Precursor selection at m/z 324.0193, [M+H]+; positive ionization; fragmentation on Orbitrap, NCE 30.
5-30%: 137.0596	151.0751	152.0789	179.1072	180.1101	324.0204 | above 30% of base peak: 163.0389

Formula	C15H11Cl2NO3
Precursor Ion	C15H12Cl2NO3+
Rdbe	10
Smiles	O=C(Nc1cc(Cl)cc(Cl)c1)c1ccc2c(c1)OCCO2
